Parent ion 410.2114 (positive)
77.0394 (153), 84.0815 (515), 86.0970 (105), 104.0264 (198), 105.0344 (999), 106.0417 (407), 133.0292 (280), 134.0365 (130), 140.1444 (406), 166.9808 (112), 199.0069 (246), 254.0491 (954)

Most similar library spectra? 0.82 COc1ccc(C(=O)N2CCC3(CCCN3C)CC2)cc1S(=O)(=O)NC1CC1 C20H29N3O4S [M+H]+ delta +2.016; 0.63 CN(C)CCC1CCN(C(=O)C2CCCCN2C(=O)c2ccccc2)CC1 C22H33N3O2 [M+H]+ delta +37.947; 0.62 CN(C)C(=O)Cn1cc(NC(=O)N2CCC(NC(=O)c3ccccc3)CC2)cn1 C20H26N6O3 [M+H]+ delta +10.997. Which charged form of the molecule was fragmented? [M+H]+. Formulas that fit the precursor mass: C20H31N3O4S (+1.5 ppm), C21H32FN3S2 (+4.8 ppm), C15H29ClFN7O3 (+9.0 ppm), C23H27N3O4 (+9.7 ppm); 80 CHNOPSFCl formulas within 10 ppm. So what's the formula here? C20H31N3O4S. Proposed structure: COc1ccc(C(=O)NCC2CCCN2CC(C)C)cc1S(=O)(=O)NC1CC1. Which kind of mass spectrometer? Bruker timsTOF Pro 2. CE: 60 eV. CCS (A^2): 207.6.
